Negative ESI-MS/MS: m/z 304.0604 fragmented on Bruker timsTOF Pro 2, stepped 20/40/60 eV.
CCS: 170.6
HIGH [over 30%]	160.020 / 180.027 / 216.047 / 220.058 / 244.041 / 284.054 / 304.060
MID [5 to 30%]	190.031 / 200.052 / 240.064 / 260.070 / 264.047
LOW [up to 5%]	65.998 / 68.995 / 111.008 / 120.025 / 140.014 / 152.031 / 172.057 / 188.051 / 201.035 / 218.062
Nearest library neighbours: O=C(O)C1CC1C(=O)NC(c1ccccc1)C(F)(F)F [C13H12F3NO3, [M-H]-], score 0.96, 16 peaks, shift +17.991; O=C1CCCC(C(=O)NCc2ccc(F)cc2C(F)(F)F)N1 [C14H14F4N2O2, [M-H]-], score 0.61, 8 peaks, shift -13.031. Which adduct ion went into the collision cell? [M-H]-. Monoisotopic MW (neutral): 305.0675. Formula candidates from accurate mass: C13H11F4NO3 (+0.6 ppm), C10H13ClFN5O3 (-4.7 ppm), C14H15N3OS2 (+6.6 ppm), C12H17Cl2N3O2 (-6.9 ppm), C12H17FNO3PS (+8.5 ppm); 57 CHNOPSFCl formulas within 10 ppm. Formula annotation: C13H11F4NO3. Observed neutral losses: FH (hydrogen fluoride) to 284.054. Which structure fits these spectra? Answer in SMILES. O=C(O)C1CC1C(=O)NC(c1ccc(F)cc1)C(F)(F)F.
